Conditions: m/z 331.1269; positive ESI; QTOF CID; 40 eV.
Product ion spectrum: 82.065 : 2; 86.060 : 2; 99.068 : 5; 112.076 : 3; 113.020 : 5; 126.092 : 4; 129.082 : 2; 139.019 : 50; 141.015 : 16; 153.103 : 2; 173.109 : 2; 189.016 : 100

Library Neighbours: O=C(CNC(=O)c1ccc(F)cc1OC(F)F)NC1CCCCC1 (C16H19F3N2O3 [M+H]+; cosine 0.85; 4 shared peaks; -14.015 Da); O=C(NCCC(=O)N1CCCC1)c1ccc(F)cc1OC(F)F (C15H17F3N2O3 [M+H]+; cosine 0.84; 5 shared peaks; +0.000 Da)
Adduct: [M+H]+
Candidate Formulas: C10H23FN4O3S2 (+0.2 ppm), C8H17F3N8OS (-0.6 ppm), C15H17F3N2O3 (+1.5 ppm), C18H19FN2OS (-1.8 ppm), C9H19FN4O8 (+2.8 ppm); 65 CHNOPSFCl formulas within 10 ppm
Formula: C15H17F3N2O3
Smiles: CN1CCOC2CN(C(=O)c3ccc(F)cc3OC(F)F)CC21
